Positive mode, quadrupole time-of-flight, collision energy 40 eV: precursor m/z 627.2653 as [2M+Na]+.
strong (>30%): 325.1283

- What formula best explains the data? C15H18N4O3
- Parent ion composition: C30H36N8NaO6+
